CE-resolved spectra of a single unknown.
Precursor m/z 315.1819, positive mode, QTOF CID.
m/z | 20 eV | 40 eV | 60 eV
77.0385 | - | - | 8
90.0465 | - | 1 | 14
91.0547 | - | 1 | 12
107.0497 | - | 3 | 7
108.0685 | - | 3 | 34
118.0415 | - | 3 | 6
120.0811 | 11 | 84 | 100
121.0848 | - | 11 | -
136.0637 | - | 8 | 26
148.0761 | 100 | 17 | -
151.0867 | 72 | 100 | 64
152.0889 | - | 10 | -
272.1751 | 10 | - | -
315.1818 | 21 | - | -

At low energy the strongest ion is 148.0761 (C9H10NO+), but at high energy 120.0811 (C8H10N+) outgrows it.
Adduct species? [M+H]+. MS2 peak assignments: 151.0867 C8H11N2O+; 148.0761 C9H10NO+; 136.0637 C7H8N2O+; 120.0811 C8H10N+; 108.0685 C6H8N2+; 91.0547 C7H7+; 90.0465 C7H6+. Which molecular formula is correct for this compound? C17H22N4O2. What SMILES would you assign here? CNC(=O)c1ccc(CNC(=O)c2cc(C(C)C)n(C)n2)cc1.
